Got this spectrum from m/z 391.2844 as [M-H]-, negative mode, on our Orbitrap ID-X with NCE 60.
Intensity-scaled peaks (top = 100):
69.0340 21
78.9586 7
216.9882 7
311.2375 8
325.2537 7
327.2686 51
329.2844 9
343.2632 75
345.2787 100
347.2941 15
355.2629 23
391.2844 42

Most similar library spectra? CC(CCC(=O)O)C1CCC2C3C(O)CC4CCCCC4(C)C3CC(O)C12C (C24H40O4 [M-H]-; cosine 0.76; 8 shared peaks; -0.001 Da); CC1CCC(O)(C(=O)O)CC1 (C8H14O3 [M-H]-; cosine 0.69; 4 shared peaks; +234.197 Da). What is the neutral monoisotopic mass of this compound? 392.2927. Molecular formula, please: C24H40O4. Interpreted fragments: 355.2629 C24H35O2-, 347.2941 C23H39O2-, 345.2787 C23H37O2-, 343.2632 C23H35O2-, 329.2844 C23H37O-, 327.2686 C23H35O-, 311.2375 C22H31O-, 69.0340 C4H5O-. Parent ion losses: H4O2 (two waters) to 355.2629, CO2 (carbon dioxide) to 347.2941, CH2O2 (formic acid (or H2O + CO)) to 345.2787. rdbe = 5. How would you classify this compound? Steroids and steroid derivatives / Bile acids, alcohols and derivatives. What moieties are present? carboxylic acid, alcohol, steroid-type tetracycle. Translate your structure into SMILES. C1(O)CC2C(CCC3CC(O)CCC32C)C2CCC(C(C)CCC(=O)O)C12C. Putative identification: Deoxycholic acid.
